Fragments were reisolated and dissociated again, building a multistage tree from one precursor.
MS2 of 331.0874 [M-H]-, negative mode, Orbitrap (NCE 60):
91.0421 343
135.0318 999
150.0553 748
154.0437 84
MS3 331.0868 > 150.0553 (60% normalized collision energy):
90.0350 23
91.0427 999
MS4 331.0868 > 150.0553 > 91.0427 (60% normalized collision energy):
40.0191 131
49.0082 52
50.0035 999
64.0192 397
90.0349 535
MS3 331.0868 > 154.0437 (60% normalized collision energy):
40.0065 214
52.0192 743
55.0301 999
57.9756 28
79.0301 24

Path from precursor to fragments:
C15H15N4O3S- -(C7H7N3OS)-> C8H8NO2- -(C2H3O2)-> C6H5N-
C15H15N4O3S- -(C9H7NO3)-> C6H8N3S-
Neutral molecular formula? C15H16N4O3S
Which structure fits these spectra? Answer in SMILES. Cn1nc2c(c1NC(=O)Nc1ccc(C(=O)OC)cc1)CSC2
Exam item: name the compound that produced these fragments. methyl 4-{[(2-methyl-2,6-dihydro-4H-thieno[3,4-c]pyrazol-3-yl)carbamoyl]amino}benzoate
